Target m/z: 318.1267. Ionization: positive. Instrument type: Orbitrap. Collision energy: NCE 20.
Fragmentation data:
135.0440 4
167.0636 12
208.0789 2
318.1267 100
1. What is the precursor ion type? [M+H]+
2. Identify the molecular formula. C16H19N3O2S
3. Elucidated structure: COc1cccc(C(=O)NCC2CCCN2c2nccs2)c1
